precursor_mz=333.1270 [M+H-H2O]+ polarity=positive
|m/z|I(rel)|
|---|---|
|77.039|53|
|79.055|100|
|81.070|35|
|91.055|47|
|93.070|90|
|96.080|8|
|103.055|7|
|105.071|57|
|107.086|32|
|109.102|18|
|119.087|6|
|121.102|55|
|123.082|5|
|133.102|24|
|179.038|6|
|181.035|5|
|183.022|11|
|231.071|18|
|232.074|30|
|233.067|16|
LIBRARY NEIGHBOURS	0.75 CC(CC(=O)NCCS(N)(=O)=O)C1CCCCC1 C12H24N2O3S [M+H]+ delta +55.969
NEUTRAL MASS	350.1300
CANDIDATE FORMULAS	C17H22N2O4S (+0.7 ppm), C18H23FN2S2 (+4.6 ppm), C19H20F2O4 (-7.6 ppm); 79 CHNOPSFCl formulas within 10 ppm
FORMULA	C17H22N2O4S
FRAGMENTS	105.071 C8H9+, 93.070 C7H9+, 79.055 C6H7+
NAME	2-{[2-(4-hydroxy-4-methyloxan-3-yl)pyrrolidin-1-yl]sulfonyl}benzonitrile
SMILES	CC1(O)CCOCC1C1CCCN1S(=O)(=O)c1ccccc1C#N
INSTRUMENT	Bruker timsTOF Pro 2
COLLISION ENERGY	40 eV
CCS	177.6
